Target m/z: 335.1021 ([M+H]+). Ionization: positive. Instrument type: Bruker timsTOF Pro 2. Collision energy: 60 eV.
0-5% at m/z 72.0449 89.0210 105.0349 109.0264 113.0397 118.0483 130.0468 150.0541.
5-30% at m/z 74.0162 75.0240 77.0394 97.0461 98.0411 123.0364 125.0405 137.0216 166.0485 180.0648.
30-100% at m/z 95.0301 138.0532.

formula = C14H14F4N2O3
smiles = NC(=O)C1CN(C(=O)COc2ccc(F)cc2)CC1C(F)(F)F
